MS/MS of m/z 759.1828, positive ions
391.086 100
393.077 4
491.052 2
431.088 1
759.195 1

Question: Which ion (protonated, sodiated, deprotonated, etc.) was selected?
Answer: [2M+Na]+
Question: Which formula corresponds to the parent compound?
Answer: C17H21ClN2O3S
Question: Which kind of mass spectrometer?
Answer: Bruker timsTOF Pro 2
Question: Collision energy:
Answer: 20/40/60 eV combined
Question: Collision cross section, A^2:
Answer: 251.8
